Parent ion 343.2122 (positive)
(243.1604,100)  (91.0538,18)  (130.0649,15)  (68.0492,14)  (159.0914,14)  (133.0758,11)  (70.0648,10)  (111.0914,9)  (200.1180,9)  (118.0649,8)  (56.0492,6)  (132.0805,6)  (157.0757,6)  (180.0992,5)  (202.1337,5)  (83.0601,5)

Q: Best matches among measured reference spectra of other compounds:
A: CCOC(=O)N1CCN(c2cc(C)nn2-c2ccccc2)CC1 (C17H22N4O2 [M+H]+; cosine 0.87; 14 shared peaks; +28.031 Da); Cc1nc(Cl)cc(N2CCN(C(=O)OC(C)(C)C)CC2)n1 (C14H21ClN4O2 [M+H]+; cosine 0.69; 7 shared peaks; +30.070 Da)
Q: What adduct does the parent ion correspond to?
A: [M+H]+
Q: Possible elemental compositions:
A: C19H26N4O2 (-1.9 ppm), C16H32F2O3S (+2.6 ppm), C11H28ClFN8O (-2.7 ppm), C13H31ClN4O4 (+4.5 ppm); 18 CHNOPSFCl formulas within 5 ppm
Q: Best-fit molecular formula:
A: C19H26N4O2
Q: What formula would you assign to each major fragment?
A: 243.1604 C14H19N4+, 200.1180 C12H14N3+, 159.0914 C10H11N2+, 133.0758 C8H9N2+, 111.0914 C6H11N2+, 70.0648 C4H8N+, 68.0492 C4H6N+, 56.0492 C3H6N+
Q: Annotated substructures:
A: carbamate; benzene ring; piperazine; pyrazole
Q: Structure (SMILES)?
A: Cc1cc(N2CCN(C(=O)OC(C)(C)C)CC2)n(-c2ccccc2)n1
Q: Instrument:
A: Orbitrap ID-X
Q: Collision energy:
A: NCE 60
